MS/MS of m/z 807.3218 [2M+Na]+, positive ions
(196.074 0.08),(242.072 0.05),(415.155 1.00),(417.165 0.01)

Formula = C22H21FN4O2
Smiles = Cc1cc(C(=O)NC(C)c2ccc3c(c2)CCC(=O)N3)nn1-c1ccc(F)cc1
Instrument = Bruker timsTOF Pro 2
Collision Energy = 60 eV
Ccs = 285.1
